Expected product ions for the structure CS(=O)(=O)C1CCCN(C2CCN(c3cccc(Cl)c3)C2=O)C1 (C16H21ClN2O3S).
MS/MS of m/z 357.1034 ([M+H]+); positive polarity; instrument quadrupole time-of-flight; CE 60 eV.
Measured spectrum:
68.050	10	C4H6N+
82.066	18	C5H8N+
83.073	10	C5H9N+
96.081	22	C6H10N+
110.097	33	C7H12N+
111.001	16
130.065	15	C9H8N+
138.011	20	C7H5ClN+
140.027	100	C7H7ClN+
154.043	9	C8H9ClN+
166.042	9	C9H9ClN+
194.037	45	C10H9ClNO+
CCS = 184.6
